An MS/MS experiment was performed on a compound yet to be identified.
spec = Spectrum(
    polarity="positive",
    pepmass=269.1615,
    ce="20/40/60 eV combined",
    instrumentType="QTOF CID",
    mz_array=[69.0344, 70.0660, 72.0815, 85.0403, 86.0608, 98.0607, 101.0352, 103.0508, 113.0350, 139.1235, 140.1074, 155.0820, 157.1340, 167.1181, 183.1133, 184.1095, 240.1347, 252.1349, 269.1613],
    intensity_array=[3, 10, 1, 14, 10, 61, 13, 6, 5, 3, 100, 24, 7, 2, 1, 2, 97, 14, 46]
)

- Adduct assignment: [M+H]+
- neutral_monoisotopic_mass: 268.1535
- Interpreted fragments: 240.1347 C11H18N3O3+; 140.1074 C8H14NO+; 98.0607 C5H8NO+
- Give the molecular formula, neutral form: C12H20N4O3
- Compute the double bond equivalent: 5
- Substructure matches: amide; lactam; urea
- Suggested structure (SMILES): CC(CNC(=O)C1CNC(=O)N1)CN1CCCC1=O
